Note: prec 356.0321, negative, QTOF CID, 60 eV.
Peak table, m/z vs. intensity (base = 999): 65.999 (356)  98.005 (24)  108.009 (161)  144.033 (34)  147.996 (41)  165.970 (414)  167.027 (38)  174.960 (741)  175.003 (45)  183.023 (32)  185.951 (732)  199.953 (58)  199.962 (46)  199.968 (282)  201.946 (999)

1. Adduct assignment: [M-H]-
2. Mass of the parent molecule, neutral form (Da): 357.0395
3. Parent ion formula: C13H12Cl2N5O3-
4. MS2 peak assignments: 201.946 C7H2Cl2NO2-, 185.951 C7H2Cl2NO-, 165.970 C7HClNO2-
5. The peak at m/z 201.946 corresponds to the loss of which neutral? C6H10N4O
6. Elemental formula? C13H13Cl2N5O3
7. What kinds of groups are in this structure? amide, phenol, benzene ring, aryl chloride
8. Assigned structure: CN(C)C(=O)Cn1cc(C(=O)Nc2cc(Cl)cc(Cl)c2O)nn1
9. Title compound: N-(3,5-dichloro-2-hydroxyphenyl)-1-[(dimethylcarbamoyl)methyl]-1H-1,2,3-triazole-4-carboxamide
